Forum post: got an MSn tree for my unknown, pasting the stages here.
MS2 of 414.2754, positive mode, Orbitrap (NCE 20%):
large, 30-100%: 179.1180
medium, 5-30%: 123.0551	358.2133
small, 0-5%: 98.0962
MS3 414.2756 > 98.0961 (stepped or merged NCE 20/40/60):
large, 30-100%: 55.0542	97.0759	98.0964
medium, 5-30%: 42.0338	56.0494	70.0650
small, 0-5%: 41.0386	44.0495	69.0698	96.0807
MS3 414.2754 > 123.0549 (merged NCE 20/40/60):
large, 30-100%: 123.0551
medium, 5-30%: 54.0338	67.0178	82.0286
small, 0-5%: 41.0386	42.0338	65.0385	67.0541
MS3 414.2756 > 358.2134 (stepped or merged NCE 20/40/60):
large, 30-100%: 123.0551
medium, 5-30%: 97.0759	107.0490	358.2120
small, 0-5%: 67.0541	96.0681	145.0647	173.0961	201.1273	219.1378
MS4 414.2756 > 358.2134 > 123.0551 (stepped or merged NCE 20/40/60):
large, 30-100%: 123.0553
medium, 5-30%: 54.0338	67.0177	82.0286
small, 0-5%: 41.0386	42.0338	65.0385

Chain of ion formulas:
C24H36N3O3+ -(C18H24N2O3)-> C6H12N+
C24H36N3O3+ -(C18H29NO2)-> C6H7N2O+
C24H36N3O3+ -(C4H8)-> C20H28N3O3+ -(C14H21NO2)-> C6H7N2O+
Q: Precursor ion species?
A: [M+H]+
Q: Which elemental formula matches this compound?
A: C24H35N3O3
Q: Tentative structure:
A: CCOc1ccc(C2(CNC(=O)c3c(C)nn(C(C)(C)C)c3C)CCOCC2)cc1
